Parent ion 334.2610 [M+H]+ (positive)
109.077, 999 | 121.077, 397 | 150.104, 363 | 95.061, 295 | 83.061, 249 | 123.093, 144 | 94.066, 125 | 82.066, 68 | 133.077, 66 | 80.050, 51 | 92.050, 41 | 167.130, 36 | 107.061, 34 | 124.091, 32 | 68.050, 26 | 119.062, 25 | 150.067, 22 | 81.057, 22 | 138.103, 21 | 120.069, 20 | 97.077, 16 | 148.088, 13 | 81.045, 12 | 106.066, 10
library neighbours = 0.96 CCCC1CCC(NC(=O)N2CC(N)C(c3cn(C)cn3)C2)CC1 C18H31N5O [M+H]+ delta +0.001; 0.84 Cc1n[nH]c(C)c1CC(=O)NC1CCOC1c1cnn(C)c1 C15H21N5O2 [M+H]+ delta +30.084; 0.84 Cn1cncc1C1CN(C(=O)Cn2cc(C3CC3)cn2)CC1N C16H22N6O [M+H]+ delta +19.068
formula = C18H31N5O
smiles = C1(c2cn(C)cn2)CN(C(=O)NC2CCC(C)(CC)CC2)CC1N
instrument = Bruker timsTOF Pro 2
collision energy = 60 eV
ccs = 191.3
